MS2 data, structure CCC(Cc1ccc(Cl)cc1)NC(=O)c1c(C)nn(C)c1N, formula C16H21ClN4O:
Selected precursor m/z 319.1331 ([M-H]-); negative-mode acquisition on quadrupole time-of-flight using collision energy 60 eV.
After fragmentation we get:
(135.068 18%) [C6H7N4-]
(125.017 11%) [C7H6Cl-]
(120.045 100%)
(110.074 17%) [C5H8N3-]
(108.059 11%)
(108.056 6%) [C5H6N3-]
(95.048 37%)
Collision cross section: 180.4
